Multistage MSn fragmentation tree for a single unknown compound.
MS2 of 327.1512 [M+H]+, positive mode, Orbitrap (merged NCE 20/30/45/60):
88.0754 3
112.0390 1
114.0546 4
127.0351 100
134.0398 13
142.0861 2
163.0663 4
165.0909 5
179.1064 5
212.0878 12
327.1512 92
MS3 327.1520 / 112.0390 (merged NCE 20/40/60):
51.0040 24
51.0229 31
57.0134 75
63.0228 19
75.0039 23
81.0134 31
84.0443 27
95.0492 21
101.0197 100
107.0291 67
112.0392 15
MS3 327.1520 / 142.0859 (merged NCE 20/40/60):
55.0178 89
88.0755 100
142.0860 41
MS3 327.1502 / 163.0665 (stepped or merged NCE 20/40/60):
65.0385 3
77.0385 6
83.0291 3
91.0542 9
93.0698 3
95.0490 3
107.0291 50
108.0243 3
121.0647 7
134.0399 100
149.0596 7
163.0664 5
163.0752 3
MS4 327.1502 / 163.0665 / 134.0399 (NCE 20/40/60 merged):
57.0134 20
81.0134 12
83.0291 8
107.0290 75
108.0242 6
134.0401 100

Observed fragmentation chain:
C16H21F2N2O3+, minus C11H15F2NO gives C5H6NO2+
C16H21F2N2O3+, minus C9H9F2NO gives C7H12NO2+
{"formula": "C16H20F2N2O3", "smiles": "c1c(CN2CCOC(C(=O)N3CCOCC3)C2)ccc(F)c1F"}
